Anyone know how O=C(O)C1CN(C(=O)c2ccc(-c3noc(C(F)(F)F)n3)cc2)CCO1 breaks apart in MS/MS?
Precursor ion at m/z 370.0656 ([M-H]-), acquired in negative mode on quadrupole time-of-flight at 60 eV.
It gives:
136.9972 100 C3F3N2O-
142.0412 82 C8H4N3-
156.0565 59 C9H6N3-
116.0373 32 C4H6NO3-
130.0533 21 C8H6N2-
117.0452 9 C7H5N2-
68.9963 7 CF3-
186.0642 5
115.0297 4 C7H3N2-
172.0485 3
155.0465 3
86.9995 3
CCS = 185.1
